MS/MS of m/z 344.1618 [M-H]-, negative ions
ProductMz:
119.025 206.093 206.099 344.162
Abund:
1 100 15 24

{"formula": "C18H23N3O4", "name": "rac-(2R,3S)-2-cyclopropyl-N-[5-(morpholine-4-carbonyl)pyridin-2-yl]oxolane-3-carboxamide", "smiles": "O=C(Nc1ccc(C(=O)N2CCOCC2)cn1)C1CCOC1C1CC1", "instrument": "Bruker timsTOF Pro 2", "collision_energy": "40 eV", "ccs": "193.9"}
